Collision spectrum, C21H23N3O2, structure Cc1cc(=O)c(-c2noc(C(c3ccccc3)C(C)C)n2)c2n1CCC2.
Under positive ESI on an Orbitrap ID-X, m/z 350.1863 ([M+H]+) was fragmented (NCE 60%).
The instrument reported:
190.0974 ... 100 "C10H12N3O+"
91.0539 ... 85 "C7H7+"
105.0696 ... 29
162.0659 ... 18 "C8H8N3O+"
175.0865 ... 14
67.0540 ... 4
158.0837 ... 4 "C10H10N2+"
163.0865 ... 4
173.0711 ... 3
188.0817 ... 2 "C10H10N3O+"
189.0896 ... 2 "C10H11N3O+"
145.0759 ... 2
